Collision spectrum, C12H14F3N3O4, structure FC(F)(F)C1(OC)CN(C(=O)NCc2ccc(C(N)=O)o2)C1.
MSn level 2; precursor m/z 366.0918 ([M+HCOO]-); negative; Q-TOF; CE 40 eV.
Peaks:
**High, 30-100%** 122.0223 [C4H3F3N-]; 165.0306 [C7H5N2O3-]
**Mid, 5-30%** 75.0049 [C3HF2-]; 95.0093; 125.0156
**Low, 0-5%** 110.0232 [C3H3F3N-]; 120.0177; 123.0539; 194.0571 [C8H8N3O3-]; 320.0882 [C12H13F3N3O4-]; 321.0831
